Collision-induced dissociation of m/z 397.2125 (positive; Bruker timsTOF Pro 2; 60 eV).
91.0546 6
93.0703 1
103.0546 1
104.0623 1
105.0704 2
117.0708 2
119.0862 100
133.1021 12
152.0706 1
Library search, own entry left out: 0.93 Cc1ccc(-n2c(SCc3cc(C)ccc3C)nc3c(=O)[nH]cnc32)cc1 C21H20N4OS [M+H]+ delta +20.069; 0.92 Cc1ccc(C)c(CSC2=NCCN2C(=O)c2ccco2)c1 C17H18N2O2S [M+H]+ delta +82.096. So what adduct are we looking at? [M+H]+. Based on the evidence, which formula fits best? C23H28N2O4. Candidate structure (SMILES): Cc1cc(C)ccc1CCC(=O)N(CC)CC(=O)Nc1ccc2c(c1)OCCO2.
